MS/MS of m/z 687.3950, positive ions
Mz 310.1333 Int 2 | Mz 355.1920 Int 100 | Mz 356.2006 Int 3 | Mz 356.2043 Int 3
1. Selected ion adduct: [2M+Na]+
2. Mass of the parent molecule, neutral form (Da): 332.2012
3. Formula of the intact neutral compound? C18H25FN4O
4. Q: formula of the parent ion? C36H50F2N8NaO2+
5. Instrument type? Bruker timsTOF Pro 2
6. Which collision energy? 40 eV
